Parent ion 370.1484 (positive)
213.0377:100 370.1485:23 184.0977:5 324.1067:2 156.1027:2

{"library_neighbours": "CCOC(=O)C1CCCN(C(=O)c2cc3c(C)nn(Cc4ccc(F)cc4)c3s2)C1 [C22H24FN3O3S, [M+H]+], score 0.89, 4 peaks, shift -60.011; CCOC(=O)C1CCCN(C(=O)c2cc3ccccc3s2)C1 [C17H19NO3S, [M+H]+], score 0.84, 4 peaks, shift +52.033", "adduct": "[M+H]+", "formula": "C21H23NO3S", "fragments": "213.0377 C13H9OS+; 184.0977 C9H14NO3+", "name": "ethyl 1-{4H,5H-naphtho[1,2-b]thiophene-2-carbonyl}piperidine-3-carboxylate", "smiles": "CCOC(=O)C1CCCN(C(=O)c2cc3c(s2)-c2ccccc2CC3)C1", "instrument": "Bruker timsTOF Pro 2", "collision_energy": "20 eV"}
